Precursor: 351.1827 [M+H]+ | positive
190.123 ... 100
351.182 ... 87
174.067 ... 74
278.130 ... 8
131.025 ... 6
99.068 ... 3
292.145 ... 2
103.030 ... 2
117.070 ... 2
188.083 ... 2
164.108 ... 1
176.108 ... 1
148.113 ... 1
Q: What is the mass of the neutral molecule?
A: 350.1743
Q: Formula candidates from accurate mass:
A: C17H31FO2S2 (+1.4 ppm), C20H22N4O2 (+3.3 ppm), C12H23F5N4O2 (+3.7 ppm), C20H30OS2 (+4.6 ppm), C17H28F2O3S (+7.7 ppm); 43 CHNOPSFCl formulas within 10 ppm
Q: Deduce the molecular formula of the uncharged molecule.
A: C20H22N4O2
Q: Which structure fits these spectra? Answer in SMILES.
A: CN(CC1OCCN(C)C1c1ccccc1)C(=O)c1ccc(C#N)cn1
Q: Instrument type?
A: Bruker timsTOF Pro 2
Q: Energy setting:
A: 20 eV
Q: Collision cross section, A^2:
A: 189.7
